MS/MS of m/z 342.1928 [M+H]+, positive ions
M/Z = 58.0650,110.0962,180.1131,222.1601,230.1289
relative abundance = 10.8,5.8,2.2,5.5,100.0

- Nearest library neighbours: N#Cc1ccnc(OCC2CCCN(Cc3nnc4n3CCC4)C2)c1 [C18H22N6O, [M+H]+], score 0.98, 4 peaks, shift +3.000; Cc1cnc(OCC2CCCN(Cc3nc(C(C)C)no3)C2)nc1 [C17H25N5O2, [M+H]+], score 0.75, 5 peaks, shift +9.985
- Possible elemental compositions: C18H23N5O2 (+1.0 ppm), C14H28FNO7 (+1.6 ppm), C12H29Cl2N7 (-1.8 ppm); 17 CHNOPSFCl formulas within 5 ppm
- Write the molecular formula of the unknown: C18H23N5O2
- Assign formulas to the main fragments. 230.1289 C13H16N3O+; 222.1601 C12H20N3O+; 110.0962 C7H12N+; 58.0650 C3H8N+
- Compound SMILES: C1C(COc2cc(C#N)ccn2)CCCN1Cc1nc(C(C)C)no1
- Instrument: Orbitrap ID-X
- Collision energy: 30% (normalized)
